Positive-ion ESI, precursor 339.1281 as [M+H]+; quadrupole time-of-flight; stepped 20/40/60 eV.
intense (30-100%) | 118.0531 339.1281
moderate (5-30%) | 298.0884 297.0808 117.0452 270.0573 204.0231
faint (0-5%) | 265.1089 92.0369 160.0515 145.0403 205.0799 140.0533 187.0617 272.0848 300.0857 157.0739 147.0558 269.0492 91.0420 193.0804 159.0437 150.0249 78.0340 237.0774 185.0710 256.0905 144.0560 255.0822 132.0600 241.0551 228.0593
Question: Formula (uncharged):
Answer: C18H18N4OS
Question: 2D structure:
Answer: c1cnc2ccc(C(=O)N(CC=C)c3nc4c(s3)CCCC4)cn12
